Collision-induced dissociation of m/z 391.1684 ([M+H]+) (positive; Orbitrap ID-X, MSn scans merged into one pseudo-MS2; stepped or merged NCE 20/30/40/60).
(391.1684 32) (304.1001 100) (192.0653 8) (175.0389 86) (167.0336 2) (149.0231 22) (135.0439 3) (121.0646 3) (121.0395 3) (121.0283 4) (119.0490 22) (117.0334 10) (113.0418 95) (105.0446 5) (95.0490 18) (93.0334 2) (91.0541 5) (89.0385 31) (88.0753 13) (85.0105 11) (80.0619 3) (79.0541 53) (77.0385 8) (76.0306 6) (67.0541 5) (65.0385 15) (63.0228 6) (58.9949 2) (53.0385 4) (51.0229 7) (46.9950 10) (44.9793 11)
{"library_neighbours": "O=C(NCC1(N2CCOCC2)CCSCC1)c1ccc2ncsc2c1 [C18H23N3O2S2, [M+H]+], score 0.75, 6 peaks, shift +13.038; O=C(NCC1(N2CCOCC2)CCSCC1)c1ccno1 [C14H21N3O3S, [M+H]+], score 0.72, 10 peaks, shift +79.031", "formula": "C20H26N2O4S", "fragments": "304.1001 C16H18NO3S+, 175.0389 C10H7O3+, 113.0418 C6H9S+", "smiles": "COc1cccc2cc(C(=O)NCC3(N4CCOCC4)CCSCC3)oc12"}
